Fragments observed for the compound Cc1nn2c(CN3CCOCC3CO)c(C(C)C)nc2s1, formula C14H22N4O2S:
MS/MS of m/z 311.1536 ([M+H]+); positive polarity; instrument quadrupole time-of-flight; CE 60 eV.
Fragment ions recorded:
m/e: 80.0504 94.0661 96.9987 99.0023 101.0174 114.0379 126.0254 130.0876 137.0176 138.0252 140.0286 141.0492 167.0518 179.0521 182.0755 194.0757
rel. int.: 12 5 4 5 38 10 8 9 8 11 23 14 4 100 30 4
